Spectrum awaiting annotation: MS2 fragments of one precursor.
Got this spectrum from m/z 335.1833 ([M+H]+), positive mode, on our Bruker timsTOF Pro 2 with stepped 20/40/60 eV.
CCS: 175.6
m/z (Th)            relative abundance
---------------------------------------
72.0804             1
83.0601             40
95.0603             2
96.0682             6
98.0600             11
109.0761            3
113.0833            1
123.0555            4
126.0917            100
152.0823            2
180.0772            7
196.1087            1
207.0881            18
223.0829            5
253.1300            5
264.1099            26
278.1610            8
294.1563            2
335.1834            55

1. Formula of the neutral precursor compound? C15H22N6O3
2. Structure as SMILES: CCN1CCOC(CNC(=O)c2nonc2C)C1c1cncn1C
